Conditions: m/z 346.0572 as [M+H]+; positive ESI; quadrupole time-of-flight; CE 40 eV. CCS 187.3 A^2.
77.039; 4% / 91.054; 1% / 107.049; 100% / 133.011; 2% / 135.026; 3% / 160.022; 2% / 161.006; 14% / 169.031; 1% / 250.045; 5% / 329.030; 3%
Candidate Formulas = C11H12ClF4N3O3 (-1.2 ppm), C11H14F3NO6S (+1.5 ppm), C17H15NO3S2 (+1.7 ppm), C8H16Cl2F3N3O4 (+8.5 ppm), C19H11ClF3N (-9.5 ppm); 104 CHNOPSFCl formulas within 10 ppm
Formula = C17H15NO3S2
Precursor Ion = C17H16NO3S2+
Smiles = CS(=O)(=O)c1ccc(CNC(=O)c2csc3ccccc23)cc1
Name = N-[(4-methanesulfonylphenyl)methyl]-1-benzothiophene-3-carboxamide
